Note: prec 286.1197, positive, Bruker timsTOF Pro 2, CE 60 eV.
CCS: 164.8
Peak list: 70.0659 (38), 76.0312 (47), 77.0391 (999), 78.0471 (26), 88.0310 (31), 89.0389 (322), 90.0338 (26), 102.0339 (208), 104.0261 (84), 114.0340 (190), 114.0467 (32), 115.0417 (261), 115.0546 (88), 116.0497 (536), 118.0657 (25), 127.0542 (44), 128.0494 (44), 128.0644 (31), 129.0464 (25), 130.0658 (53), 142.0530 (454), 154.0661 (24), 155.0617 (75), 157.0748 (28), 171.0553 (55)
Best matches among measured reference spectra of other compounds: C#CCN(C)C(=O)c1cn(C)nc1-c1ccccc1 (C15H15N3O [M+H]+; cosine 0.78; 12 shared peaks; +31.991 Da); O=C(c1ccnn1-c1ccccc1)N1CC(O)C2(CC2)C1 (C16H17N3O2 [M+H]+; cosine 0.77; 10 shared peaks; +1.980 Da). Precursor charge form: [M+H]+. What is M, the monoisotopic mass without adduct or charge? 285.1113. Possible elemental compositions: C15H15N3O3 (+3.8 ppm), C9H17F2N3O5 (-4.2 ppm), C12H16F5NO (-9.8 ppm); 29 CHNOPSFCl formulas within 10 ppm. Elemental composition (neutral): C15H15N3O3. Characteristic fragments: 77.0391 = phenyl. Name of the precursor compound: 5-[cyclopropyl(methyl)carbamoyl]-1-phenyl-1H-pyrazole-3-carboxylic acid. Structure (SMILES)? CN(C(=O)c1cc(C(=O)O)nn1-c1ccccc1)C1CC1.
